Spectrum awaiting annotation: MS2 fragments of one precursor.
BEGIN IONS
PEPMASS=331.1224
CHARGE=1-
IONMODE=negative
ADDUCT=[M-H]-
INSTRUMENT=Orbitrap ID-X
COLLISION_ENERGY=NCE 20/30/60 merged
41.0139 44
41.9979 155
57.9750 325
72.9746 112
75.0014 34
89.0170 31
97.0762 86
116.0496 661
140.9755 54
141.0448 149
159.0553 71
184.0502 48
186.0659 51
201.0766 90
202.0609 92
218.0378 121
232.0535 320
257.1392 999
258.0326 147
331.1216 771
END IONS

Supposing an [M-H]- ion, M works out to 331.1224 + 1.0073 = 332.1297 Da.
Even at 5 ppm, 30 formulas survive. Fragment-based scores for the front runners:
C11H21ClN8S -0.5 ppm, 80%
C9H17FN10OS +1.6 ppm, 94%
C16H20N4O2S -3.1 ppm, 100%
C8H22ClFN8OS -3.9 ppm, 77%
C9H25N4O5PS +4.1 ppm, 66%
Most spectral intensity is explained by C16H20N4O2S; it sits at -3.1 ppm with RDBE 9.
Product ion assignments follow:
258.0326 C12H8N3O2S-, loss of C4H11N
232.0535 C11H10N3OS-, loss of C5H9NO
218.0378 C10H8N3OS-, loss of C6H11NO
186.0659 C10H8N3O-, loss of C6H11NOS
72.9746 C2HOS-, loss of C14H18N4O
57.9750 CNS-, loss of C15H19N3O2
41.9979 CNO-, loss of C15H19N3OS; cyanate
Assigned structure CC(C)(C)NC(=O)CSc1nc(=O)c(-c2ccccc2)c(N)[nH]1; molecular formula C16H20N4O2S.
